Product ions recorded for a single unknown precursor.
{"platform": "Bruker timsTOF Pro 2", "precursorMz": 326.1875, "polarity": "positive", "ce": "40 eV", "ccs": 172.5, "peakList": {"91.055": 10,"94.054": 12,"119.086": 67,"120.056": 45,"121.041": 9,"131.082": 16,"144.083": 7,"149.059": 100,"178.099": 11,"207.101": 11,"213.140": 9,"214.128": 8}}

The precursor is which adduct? [M+H]+. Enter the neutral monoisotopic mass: 325.1790. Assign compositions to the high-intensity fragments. 207.101 C10H13N3O2+; 178.099 C9H12N3O+; 120.056 C6H6N3+; 119.086 C9H11+; 94.054 C5H6N2+. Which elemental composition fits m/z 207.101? C10H13N3O2+. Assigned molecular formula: C19H23N3O2. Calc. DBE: 10. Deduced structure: Cc1ccc(C)c(C2CN(C(=O)c3ccc(C)nn3)C(C)CO2)c1. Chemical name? 2-(2,5-dimethylphenyl)-5-methyl-4-(6-methylpyridazine-3-carbonyl)morpholine.
